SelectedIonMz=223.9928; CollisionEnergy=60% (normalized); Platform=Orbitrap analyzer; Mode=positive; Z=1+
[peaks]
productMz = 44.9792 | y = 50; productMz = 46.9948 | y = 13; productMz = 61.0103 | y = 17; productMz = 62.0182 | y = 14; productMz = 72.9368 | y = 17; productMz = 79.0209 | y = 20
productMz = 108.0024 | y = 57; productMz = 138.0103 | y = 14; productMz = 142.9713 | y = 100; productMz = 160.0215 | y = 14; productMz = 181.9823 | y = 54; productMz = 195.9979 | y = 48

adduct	[M+H-H2O]+
formula	C10H8ClNO2S
smiles	c1c(Cl)ccc2sc(CCC(=O)O)nc12
